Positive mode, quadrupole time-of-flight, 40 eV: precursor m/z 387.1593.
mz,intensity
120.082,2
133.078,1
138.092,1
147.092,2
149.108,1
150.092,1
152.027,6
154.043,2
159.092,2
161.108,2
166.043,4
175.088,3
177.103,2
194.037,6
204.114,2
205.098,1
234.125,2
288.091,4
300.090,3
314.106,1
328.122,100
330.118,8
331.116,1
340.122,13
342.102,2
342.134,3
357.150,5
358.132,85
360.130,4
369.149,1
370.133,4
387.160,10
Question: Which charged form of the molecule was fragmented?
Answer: [M+H]+
Question: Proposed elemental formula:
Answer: C20H23ClN4O2
Question: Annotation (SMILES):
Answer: O=C(Cn1cnc2c1CCNC21CCOCC1)N1Cc2cccc(Cl)c2C1
